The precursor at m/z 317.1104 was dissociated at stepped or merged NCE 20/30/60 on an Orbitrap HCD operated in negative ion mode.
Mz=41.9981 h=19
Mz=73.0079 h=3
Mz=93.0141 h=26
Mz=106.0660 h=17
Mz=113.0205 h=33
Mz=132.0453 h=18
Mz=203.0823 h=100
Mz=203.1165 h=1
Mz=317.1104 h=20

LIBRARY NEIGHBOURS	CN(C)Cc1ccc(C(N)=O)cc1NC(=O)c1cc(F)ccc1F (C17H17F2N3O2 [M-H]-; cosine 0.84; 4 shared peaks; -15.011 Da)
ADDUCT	[M-H]-
CANDIDATE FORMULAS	C7H23ClN8S2 (+0.4 ppm), C14H20ClF5 (+1.0 ppm), C17H16F2N2O2 (-1.0 ppm), C12H19FN4O3S (+4.7 ppm); 31 CHNOPSFCl formulas within 5 ppm
FORMULA	C17H16F2N2O2
DIAGNOSTIC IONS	41.9981 = cyanate
GROUPS	amide; benzene ring; aryl fluoride
SMILES	CCNC(=O)c1ccc(C)c(NC(=O)c2cccc(F)c2F)c1
